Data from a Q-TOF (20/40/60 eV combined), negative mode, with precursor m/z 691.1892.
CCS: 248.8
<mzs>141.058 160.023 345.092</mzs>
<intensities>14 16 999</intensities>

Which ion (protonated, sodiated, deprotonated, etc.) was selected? [2M-H]-. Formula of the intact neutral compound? C17H18N2O4S. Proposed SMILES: c1ccccc1-c1cc(C(=O)NC2(CC(=O)O)CCOCC2)sn1.
